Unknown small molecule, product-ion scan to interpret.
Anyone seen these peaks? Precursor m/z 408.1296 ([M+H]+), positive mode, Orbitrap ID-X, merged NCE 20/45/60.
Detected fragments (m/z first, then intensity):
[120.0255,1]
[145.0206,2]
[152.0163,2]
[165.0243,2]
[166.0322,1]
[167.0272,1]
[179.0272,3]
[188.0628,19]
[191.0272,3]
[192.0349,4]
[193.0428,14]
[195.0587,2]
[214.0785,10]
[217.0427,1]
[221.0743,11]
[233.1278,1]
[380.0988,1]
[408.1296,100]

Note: [M+H]+ assumed; M = 408.1296 - 1.0073 = 407.1223 Da.
82 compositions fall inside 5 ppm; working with C18H19F2N5O2S (-1.1 ppm; RDBE 11).
Fragments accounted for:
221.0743 C11H13N2OS+, loss of C7H7F2N3O
214.0785 C9H10F2N3O+, loss of C9H10N2OS
193.0428 C9H9N2OS+, loss of C9H11F2N3O
191.0272 C9H7N2OS+, loss of C9H13F2N3O
188.0628 C7H8F2N3O+, loss of C11H12N2OS
Which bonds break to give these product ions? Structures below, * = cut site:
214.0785 *CCN(CC*)c1nc(C(F)F)cc(=O)[nH]1
193.0428 *N(*)c1nc2c(OCC)cccc2s1
191.0272 *N(*)c1nc2c(OCC)cccc2s1
Hence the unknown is CCOc1cccc2sc(N3CCN(c4nc(C(F)F)cc(=O)[nH]4)CC3)nc12, corresponding to C18H19F2N5O2S.
Isomers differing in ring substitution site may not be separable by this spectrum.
